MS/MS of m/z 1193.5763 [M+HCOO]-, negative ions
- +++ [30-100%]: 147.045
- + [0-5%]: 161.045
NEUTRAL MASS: 1148.5767
FORMULA: C59H88O22
PRECURSOR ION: C60H89O24-
FRAGMENTS: 147.045 C9H7O2-
CLASS: Steroidal glycosides
SMILES: COC1CC(OC2CCC3(C)C(=CCC4C3C(OC(C)=O)C(OC(=O)C=Cc3ccccc3)C3(C)C(C(C)O)CCC43O)C2)OC(C)C1OC1CC(OC)C(OC2OC(C)C(OC3OC(CO)C(O)C(O)C3O)C(OC)C2O)C(C)O1
INSTRUMENT: Orbitrap ID-X
COLLISION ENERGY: 20% (normalized)
